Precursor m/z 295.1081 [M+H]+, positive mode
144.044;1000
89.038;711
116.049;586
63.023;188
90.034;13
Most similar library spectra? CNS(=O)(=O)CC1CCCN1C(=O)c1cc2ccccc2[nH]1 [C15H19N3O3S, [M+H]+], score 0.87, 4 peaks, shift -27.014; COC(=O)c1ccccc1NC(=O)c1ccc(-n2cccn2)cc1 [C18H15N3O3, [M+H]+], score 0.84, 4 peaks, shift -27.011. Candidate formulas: C9H16ClFN6O2 (+0.3 ppm), C17H14N2O3 (+1.3 ppm), C9H15F5N2O3 (+1.8 ppm), C14H15FN2O4 (-2.6 ppm); 21 CHNOPSFCl formulas within 5 ppm. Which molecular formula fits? C17H14N2O3. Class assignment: Benzenoids / Benzene and substituted derivatives. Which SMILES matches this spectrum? COC(=O)c1ccccc1NC(=O)c1c[nH]c2ccccc12. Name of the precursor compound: Cephalandole B. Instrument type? Orbitrap ID-X, MSn scans merged into one pseudo-MS2. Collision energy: NCE 15/20/40/60 merged.
